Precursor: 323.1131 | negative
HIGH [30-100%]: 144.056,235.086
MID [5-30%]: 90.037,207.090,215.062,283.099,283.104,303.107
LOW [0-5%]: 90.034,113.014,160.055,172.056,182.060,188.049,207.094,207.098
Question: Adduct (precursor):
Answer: [M-H]-
Question: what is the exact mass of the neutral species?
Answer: 324.1198
Question: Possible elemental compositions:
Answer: C15H15F3N4O (+1.8 ppm), C14H20ClF3N2O (-3.9 ppm), C10H16N10OS (-7.9 ppm); 54 CHNOPSFCl formulas within 10 ppm
Question: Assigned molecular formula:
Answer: C15H15F3N4O
Question: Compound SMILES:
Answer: O=C(Cn1cc(-c2ccccc2)nn1)N(CC(F)(F)F)C1CC1
Question: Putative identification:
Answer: N-cyclopropyl-2-(4-phenyl-1H-1,2,3-triazol-1-yl)-N-(2,2,2-trifluoroethyl)acetamide
Question: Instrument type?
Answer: Bruker timsTOF Pro 2
Question: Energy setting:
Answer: 20 eV
Question: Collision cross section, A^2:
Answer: 175.7
